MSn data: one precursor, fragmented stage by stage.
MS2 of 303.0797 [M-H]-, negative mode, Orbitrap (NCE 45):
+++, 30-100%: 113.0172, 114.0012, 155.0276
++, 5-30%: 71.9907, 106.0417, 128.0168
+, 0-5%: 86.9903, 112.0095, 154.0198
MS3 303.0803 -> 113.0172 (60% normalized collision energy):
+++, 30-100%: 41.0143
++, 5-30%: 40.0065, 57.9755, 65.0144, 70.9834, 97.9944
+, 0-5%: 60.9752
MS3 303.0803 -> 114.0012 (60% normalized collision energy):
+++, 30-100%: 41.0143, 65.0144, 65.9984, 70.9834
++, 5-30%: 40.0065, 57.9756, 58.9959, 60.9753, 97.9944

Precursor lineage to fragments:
C15H15N2O3S- -(C11H10O3)-> C4H5N2S-
1. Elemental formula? C15H16N2O3S
2. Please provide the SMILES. c1cc(CC(=O)Nc2nc(C)c(C(C)=O)s2)ccc1OC
